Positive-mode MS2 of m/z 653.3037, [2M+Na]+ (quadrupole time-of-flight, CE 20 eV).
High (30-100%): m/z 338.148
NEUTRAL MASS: 315.1583
FORMULA: C17H21N3O3
FRAGMENTS: 338.148 C17H21N3NaO3+
